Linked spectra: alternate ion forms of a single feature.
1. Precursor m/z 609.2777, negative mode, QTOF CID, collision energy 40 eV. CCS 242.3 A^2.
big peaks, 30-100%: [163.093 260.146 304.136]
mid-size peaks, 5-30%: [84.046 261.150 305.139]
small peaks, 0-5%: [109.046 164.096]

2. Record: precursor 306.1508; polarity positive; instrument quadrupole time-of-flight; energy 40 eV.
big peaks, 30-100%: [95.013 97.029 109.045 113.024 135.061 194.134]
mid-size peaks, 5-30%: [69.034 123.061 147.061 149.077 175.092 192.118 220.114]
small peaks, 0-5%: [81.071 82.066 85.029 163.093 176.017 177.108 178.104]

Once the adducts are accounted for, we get 305.1425 from 609.2777 as [2M-H]-, 305.1435 from 306.1508 as [M+H]+.
Formula:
C17H20FNO3
What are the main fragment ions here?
from the [M+H]+ precursor, 135.061 C9H8F+; 113.024 C5H5O3+; 109.045 C7H6F+; 97.029 C5H5O2+; 95.013 C5H3O2+
So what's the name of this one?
1-{4-[(3-fluorophenyl)methyl]piperidine-1-carbonyl}cyclopropane-1-carboxylic acid
Deduced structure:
C(=O)(N1CCC(Cc2cccc(F)c2)CC1)C1(C(=O)O)CC1
